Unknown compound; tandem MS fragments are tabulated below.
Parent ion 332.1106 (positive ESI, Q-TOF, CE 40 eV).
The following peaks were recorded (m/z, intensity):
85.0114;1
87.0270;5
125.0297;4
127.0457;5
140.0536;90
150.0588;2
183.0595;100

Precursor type [M+H]+; M(neutral) = 332.1106 - 1.0073 = 331.1033 Da.
Taking C13H21N3O3S2 from the 62 candidates at 10 ppm (+2.7 ppm error, RDBE 5).
Taking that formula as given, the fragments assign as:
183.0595 C8H11N2OS+, loss of C5H11NO2S
140.0536 C7H10NS+, loss of C6H12N2O3S
127.0457 C6H9NS+, loss of C7H13N2O3S
125.0297 C6H7NS+, loss of C7H15N2O3S
87.0270 C4H7S+, loss of C9H15N3O3S
For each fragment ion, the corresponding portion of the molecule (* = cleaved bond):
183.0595 *C(=O)NCCc1ncc(CC)s1
140.0536 *CCc1ncc(CC)s1
127.0457 *Cc1ncc(CC)s1
125.0297 *Cc1ncc(CC)s1
Confirmed: CCc1cnc(CCNC(=O)N2CCS(=O)(=O)CC2C)s1 (C13H21N3O3S2).
